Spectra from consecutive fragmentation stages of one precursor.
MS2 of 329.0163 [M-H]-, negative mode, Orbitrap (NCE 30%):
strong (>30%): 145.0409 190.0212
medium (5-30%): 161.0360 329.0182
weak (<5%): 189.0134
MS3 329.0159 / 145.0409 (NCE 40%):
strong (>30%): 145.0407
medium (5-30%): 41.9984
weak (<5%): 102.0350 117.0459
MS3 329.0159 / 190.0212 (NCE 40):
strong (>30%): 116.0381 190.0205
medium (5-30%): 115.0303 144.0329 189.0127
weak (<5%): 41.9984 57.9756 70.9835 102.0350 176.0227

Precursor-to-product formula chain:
C16H10ClN2O2S-, minus C8H5ClOS gives C8H5N2O-
C16H10ClN2O2S-, minus C7H4ClO gives C9H6N2OS-
Formula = C16H11ClN2O2S
Smiles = c1cccc2c(=O)nc(SCC(=O)c3ccc(Cl)cc3)[nH]c12
